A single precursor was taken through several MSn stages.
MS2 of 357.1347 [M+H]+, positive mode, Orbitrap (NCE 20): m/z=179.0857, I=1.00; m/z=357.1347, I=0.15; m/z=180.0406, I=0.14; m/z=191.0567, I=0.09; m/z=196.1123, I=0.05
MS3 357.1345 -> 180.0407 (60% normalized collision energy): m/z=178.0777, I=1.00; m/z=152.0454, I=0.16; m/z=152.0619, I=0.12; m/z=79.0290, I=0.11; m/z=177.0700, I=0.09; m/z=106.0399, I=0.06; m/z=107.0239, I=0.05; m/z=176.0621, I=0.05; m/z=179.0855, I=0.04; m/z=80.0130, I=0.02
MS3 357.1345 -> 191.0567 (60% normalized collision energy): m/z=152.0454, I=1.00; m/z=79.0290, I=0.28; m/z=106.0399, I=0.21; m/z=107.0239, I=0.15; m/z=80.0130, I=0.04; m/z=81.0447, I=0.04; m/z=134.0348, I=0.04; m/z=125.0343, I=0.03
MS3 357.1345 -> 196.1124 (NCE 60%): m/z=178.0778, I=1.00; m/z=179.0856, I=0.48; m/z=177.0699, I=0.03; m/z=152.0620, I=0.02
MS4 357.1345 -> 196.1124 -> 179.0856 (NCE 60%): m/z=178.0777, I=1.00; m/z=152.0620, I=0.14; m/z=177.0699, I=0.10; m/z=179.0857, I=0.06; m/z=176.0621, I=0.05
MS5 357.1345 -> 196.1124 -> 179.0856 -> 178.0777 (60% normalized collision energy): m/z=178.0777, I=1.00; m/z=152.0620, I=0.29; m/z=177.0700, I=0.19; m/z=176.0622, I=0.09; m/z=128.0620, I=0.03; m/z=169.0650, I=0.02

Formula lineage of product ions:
C21H17N4O2+ -(C13H10)-> C8H7N4O2+
C21H17N4O2+ -(C7H3N3O2)-> C14H14N+ -(H3N)-> C14H11+ -(H)-> C14H10+
Formula: C21H16N4O2
Smiles: O=C(c1ccc2[nH]c(=O)[nH]c2n1)N1Cc2ccccc2-c2ccccc2C1
